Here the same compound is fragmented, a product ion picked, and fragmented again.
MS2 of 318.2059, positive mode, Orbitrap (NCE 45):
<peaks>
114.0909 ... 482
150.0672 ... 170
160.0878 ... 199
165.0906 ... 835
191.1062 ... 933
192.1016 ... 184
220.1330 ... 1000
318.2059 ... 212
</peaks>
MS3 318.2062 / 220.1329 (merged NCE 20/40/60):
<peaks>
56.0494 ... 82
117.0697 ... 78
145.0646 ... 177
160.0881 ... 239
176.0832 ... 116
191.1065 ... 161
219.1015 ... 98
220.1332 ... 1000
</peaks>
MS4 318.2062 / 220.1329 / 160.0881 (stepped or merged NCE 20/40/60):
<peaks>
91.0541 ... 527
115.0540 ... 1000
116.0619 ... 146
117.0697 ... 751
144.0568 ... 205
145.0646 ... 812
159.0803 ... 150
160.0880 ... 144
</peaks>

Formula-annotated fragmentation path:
C19H28NO3+, minus C6H10O gives C13H18NO2+, minus C2H6NO gives C11H12O+
Which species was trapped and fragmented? [M+H]+. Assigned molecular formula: C19H27NO3. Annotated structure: CCCCC1CN2CCc3cc(OC)c(OC)cc3C2CC1=O.
